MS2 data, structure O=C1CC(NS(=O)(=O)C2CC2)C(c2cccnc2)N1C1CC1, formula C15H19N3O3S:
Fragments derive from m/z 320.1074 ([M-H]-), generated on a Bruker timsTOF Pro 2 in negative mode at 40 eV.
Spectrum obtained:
strong (>30%): 120.0125 [C3H6NO2S-] 79.9819 [H2NO2S-]
medium (5-30%): 105.0024 [C3H5O2S-] 172.0064 [C6H6NO3S-] 173.0124
weak (<5%): 63.9635 [O2S-] 320.1088 [C15H18N3O3S-] 94.0297 [C5H4NO-]
